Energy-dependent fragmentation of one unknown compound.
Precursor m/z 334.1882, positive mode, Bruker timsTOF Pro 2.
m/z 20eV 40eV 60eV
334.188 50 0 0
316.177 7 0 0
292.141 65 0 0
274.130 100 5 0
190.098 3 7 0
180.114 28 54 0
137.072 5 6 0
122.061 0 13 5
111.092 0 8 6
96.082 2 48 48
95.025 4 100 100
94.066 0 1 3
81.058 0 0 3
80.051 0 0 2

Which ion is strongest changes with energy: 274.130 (C13H16N5O2+) at the low end, 95.025 (C4H3N2O+) at the high end.
What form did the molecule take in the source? [M+H]+
Can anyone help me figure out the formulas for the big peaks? 292.141 C13H18N5O3+; 274.130 C13H16N5O2+; 180.114 C9H14N3O+; 122.061 C7H8NO+; 96.082 C6H10N+; 95.025 C4H3N2O+
Formula: C16H23N5O3
Structure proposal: Cc1noc(CC2(O)CCCN(C(=O)c3ccnn3C(C)C)C2)n1
